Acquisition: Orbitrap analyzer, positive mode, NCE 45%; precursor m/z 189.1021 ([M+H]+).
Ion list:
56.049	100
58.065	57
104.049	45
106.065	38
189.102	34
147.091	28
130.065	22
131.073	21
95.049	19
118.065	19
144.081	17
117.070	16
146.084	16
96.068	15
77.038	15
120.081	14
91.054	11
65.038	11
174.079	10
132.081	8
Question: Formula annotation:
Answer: C11H12N2O
Question: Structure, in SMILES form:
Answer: n1(C)c(C)cc(=O)n1-c1ccccc1
Question: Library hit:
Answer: antipyrine
Question: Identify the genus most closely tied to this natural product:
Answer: Homo
